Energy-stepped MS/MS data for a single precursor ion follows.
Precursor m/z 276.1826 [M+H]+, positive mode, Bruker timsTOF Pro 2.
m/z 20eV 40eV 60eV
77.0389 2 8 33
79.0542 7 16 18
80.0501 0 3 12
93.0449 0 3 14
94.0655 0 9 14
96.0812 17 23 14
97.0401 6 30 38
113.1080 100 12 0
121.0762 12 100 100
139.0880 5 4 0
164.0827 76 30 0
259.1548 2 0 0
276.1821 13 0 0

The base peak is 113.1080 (C6H13N2+) when the collision energy is low and 121.0762 (C7H9N2+) when it is high.
{"fragments": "164.0827 C8H10N3O+; 121.0762 C7H9N2+; 113.1080 C6H13N2+; 97.0401 C4H5N2O+; 96.0812 C6H10N+; 94.0655 C6H8N+; 93.0449 C5H5N2+; 80.0501 C5H6N+", "formula": "C14H21N5O", "smiles": "Cc1cnc(CCNC(=O)N2CC3CCC3(N)C2)cn1"}
